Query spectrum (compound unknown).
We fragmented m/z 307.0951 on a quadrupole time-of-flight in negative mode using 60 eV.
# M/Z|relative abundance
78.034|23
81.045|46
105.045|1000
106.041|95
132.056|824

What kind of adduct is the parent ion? [M-H]-
Suggest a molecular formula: C15H12N6O2
Proposed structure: n1(C)cnc2cc(C(=O)OCc3ccc4[nH]nnc4c3)cnc21
